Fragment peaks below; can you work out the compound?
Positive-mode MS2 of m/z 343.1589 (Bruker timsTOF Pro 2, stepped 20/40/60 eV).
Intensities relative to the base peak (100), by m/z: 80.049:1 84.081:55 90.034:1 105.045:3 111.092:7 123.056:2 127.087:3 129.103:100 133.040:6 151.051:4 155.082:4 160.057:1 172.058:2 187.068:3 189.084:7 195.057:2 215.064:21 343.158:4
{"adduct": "[M+H]+", "neutral_mass": "342.1503", "precursor_ion": "C15H21F2N4O3+", "diagnostic_ions": "84.081 = tetrahydropyridinium (piperidine type)", "formula": "C15H20F2N4O3", "smiles": "c1(CNC(=O)NC2C(=O)NCCC2C)ccnc(OCC(F)F)c1"}
